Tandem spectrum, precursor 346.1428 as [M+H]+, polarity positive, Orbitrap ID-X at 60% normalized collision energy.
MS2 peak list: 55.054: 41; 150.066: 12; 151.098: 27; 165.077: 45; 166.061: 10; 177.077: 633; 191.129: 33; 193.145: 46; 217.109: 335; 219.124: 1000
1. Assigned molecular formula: C17H20ClN5O
2. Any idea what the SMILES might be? Cc1nc(N2CCCC2)nc(C)c1NC(=O)Nc1ccccc1Cl
